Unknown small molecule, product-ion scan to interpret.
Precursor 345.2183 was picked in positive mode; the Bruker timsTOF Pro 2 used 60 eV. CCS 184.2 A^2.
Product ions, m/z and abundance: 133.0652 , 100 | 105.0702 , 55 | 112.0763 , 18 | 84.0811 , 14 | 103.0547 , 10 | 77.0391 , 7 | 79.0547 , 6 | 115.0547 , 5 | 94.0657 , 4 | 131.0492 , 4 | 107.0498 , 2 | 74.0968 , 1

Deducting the [M+H]+ adduct from the precursor gives 345.2183 - 1.0073 = 344.2110 Da.
Mass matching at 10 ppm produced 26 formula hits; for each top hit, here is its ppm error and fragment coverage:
C13H28N8OS +1.0 ppm, 96%
C20H28N2O3 +3.0 ppm, 100%
C14H29N6O2P +6.0 ppm, 96%
C13H25FN8O2 +7.5 ppm, 96%
C20H28N2O3 (+3.0 ppm, RDBE 8) gives the best fit to the product ions.
Explaining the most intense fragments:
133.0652 C9H9O+, loss of C11H20N2O2
112.0763 C6H10NO+, loss of C14H19NO2
105.0702 C8H9+, loss of C12H20N2O3
103.0547 C8H7+, loss of C12H22N2O3
84.0811 C5H10N+, loss of C15H19NO3; tetrahydropyridinium (piperidine type)
79.0547 C6H7+, loss of C14H22N2O3
77.0391 C6H5+, loss of C14H24N2O3; phenyl
Q: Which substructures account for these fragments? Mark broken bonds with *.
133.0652 *C1CCc2cccc(O)c21
84.0811 *C1CCN(*)CC1
The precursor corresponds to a C20H28N2O3 species with structure CC(C)N(C)C(=O)C1CCN(C(=O)C2CCc3cccc(O)c32)CC1.
